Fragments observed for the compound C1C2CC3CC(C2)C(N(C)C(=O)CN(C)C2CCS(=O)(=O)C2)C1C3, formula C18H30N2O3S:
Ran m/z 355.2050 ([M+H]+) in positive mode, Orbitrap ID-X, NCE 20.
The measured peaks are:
162.0583 (100.0) <C6H12NO2S+>
355.2047 (47.4) <C18H31N2O3S+>
221.0956 (26.8) <C8H17N2O3S+>
135.1168 (13.4) <C10H15+>
